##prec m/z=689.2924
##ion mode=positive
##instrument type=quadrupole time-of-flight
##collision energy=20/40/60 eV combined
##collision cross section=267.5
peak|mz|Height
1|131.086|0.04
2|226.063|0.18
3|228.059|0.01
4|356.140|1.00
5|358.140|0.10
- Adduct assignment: [2M+Na]+
- Top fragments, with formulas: 356.140 C17H23N3NaO2S+, 131.086 C10H11+
- How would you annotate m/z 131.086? C10H11+
- What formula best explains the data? C17H23N3O2S
- Can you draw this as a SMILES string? Cc1ccc2c(c1)CCC2NS(=O)(=O)c1cnn(CC(C)C)c1
